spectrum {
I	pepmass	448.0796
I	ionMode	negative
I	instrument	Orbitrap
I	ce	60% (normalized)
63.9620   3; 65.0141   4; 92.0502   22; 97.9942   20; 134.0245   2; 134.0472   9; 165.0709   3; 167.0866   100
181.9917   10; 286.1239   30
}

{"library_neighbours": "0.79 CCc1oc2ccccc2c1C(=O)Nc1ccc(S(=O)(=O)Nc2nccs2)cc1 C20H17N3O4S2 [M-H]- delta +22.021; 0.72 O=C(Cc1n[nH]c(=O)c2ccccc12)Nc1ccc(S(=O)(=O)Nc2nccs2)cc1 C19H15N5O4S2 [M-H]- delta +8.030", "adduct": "[M-H]-", "candidate_formulas": "C23H19N3O3S2 (+0.2 ppm), C25H20ClNO3S (+3.6 ppm), C24H20NO4PS (+4.0 ppm); 151 CHNOPSFCl formulas within 5 ppm", "formula": "C23H19N3O3S2", "smiles": "O=C(Nc1ccc(S(=O)(=O)Nc2nccs2)cc1)C(c1ccccc1)c1ccccc1"}
